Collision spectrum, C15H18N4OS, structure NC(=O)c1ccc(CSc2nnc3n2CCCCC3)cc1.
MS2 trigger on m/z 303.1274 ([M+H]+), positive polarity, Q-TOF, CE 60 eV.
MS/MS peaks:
# MAJOR [>30%]
106.066
# MODERATE [5-30%]
77.040	79.055
# MINOR [<5%]
121.012	140.029	154.044	168.060	90.047
